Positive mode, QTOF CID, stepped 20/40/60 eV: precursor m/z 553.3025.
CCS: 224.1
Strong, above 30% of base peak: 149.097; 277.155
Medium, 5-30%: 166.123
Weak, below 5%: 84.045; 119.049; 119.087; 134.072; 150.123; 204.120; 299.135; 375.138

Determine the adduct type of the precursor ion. [2M+H]+. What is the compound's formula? C15H20N2O3. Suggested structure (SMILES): COc1cc(CCNC(=O)C2CCC(=O)N2)ccc1C.
